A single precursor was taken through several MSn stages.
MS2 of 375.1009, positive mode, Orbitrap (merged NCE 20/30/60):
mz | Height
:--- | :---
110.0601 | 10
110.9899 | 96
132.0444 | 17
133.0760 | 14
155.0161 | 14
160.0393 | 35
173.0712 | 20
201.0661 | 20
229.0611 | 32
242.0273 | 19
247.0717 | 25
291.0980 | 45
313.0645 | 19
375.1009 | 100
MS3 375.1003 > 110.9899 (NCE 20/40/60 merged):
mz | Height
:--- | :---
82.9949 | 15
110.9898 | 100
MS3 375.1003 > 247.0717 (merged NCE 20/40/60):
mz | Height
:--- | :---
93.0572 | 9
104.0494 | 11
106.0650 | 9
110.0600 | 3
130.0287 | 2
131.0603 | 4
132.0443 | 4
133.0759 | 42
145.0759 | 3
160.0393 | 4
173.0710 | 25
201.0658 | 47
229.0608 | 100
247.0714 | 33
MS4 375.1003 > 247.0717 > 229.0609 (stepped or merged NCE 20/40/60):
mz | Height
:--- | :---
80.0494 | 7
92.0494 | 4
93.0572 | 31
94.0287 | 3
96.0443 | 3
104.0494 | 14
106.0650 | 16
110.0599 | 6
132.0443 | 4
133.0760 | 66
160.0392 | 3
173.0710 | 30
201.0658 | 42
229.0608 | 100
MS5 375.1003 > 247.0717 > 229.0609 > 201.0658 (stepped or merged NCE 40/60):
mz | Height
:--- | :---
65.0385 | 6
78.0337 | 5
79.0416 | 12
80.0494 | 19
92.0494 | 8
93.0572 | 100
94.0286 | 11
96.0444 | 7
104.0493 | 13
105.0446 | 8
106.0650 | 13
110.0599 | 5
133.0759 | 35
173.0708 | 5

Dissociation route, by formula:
C18H19N2O5S+ -(C13H16N2O4)-> C5H3OS+
C18H19N2O5S+ -(C6H8OS)-> C12H11N2O4+ -(H2O)-> C12H9N2O3+ -(CO)-> C11H9N2O2+
Which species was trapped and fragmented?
[M+H]+
Formula:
C18H18N2O5S
Can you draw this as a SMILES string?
O(CCO)CCN1C(=O)C(O)=C(C(=O)c2cccs2)C1c1ccccn1
